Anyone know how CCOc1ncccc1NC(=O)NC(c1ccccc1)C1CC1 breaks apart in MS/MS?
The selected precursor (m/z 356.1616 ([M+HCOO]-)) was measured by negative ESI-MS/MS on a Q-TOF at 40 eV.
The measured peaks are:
108.0313 8
108.0344 67
109.0405 100
138.1056 16
Collision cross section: 190.5
